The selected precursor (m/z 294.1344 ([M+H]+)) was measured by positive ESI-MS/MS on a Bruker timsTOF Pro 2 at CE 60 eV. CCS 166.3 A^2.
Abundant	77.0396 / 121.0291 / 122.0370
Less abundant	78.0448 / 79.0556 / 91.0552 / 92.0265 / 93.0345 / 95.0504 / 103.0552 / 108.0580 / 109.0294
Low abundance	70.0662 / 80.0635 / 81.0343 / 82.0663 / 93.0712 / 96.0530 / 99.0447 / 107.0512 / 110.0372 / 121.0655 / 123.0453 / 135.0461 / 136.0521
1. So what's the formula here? C15H19NO5
2. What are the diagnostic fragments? 77.0396 = phenyl
3. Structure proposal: COc1ccccc1OC(C)C(=O)NC(C(=O)O)C1CC1
